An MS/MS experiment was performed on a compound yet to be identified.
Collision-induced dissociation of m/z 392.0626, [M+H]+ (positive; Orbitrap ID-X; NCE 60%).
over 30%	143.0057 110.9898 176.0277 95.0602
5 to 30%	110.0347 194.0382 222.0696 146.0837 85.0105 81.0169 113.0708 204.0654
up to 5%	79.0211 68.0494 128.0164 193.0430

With [M+H]+ as the ion type, we get M = 392.0626 - 1.0073 = 391.0553.
Of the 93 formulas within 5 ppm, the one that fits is C18H15ClFN3O2S (-1.1 ppm, RDBE 12).
Identify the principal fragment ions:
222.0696 C10H12N3OS+, loss of C8H4ClFO
194.0382 C8H8N3OS+, loss of C10H8ClFO
176.0277 C8H6N3S+, loss of C10H10ClFO2
143.0057 C7H5ClF+, loss of C11H11N3O2S
95.0602 C5H7N2+, loss of C13H9ClFNO2S
85.0105 C4H5S+, loss of C14H11ClFN3O2
68.0494 C4H6N+, loss of C14H10ClFN2O2S
Result: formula C18H15ClFN3O2S, SMILES c1ccc(Cl)c(CC(=O)N2CCC(c3noc(-c4ccsc4)n3)C2)c1F
